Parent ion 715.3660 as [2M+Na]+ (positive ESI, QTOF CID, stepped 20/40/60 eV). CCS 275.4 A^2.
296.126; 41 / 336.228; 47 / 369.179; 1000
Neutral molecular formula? C19H26N2O4
Connectivity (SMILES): CNC(=O)CC1(O)CCCN(C(=O)c2ccc(OC3CCC3)cc2)C1
